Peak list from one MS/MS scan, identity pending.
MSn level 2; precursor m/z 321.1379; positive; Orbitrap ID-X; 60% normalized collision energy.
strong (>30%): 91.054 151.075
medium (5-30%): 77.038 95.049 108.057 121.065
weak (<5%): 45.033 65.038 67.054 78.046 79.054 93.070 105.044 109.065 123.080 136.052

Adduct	[M+H]+
Formula	C15H20N4O2S
Groups	methoxy; tertiary amine; benzene ring; piperazine
Smiles	c1c(OC)cc(CN2CCN(c3cnsn3)CC2)cc1OC
